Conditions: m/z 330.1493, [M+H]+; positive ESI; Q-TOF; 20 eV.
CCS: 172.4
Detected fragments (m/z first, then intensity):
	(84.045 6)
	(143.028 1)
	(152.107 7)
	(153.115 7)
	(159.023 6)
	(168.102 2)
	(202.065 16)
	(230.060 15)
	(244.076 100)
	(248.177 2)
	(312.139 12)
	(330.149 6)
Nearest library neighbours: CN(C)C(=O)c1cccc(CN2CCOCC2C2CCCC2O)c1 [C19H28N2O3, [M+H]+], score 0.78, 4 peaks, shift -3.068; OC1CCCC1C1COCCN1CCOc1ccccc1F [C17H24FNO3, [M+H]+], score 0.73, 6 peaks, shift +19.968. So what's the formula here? C14H23N3O4S. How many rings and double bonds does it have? 5. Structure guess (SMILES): CCn1nccc1S(=O)(=O)N1CCOCC1C1CCCC1O.
